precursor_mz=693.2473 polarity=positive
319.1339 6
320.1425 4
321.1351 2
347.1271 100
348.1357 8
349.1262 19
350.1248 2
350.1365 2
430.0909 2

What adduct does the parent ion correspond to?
[2M+H]+
State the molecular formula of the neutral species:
C17H19ClN4O2
Instrument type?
Bruker timsTOF Pro 2
CE:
40 eV
CCS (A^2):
236.1
